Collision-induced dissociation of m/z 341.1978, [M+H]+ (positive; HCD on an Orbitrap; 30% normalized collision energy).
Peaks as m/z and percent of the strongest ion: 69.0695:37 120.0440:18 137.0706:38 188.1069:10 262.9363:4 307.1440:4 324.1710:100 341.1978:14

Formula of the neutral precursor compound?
C19H24N4O2
Groups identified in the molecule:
benzene ring
Structure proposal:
N=C(N)c1ccc(OCCCCCOc2ccc(C(=N)N)cc2)cc1
Any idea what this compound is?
pentamidine
